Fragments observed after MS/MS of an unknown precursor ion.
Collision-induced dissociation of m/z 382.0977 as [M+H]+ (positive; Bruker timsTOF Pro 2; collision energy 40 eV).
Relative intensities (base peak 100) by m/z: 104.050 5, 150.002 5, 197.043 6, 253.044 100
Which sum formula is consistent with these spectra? C18H15N5O3S. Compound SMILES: O=C(NCCc1nc(=O)o[nH]1)c1cn(-c2ccccc2)nc1-c1cccs1.
